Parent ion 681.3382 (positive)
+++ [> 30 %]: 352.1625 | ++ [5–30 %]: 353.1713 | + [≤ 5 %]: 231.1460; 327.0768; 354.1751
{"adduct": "[2M+Na]+", "formula": "C18H23N3O3", "fragments": "352.1625 C18H23N3NaO3+", "instrument": "Bruker timsTOF Pro 2", "collision_energy": "40 eV", "ccs": "245.7"}
